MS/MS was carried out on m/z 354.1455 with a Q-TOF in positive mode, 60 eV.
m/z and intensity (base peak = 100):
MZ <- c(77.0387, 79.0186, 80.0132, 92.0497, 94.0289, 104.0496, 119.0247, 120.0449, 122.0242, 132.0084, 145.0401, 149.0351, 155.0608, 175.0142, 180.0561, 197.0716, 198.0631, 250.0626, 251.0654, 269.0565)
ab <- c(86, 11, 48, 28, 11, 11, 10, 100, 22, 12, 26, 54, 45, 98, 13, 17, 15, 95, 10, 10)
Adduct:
[M+H]+
What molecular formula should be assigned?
C19H19N3O4
Please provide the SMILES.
C(=O)(NCC1CCC1)c1c(C)oc2[nH]c(=O)n(-c3ccccc3)c(=O)c12
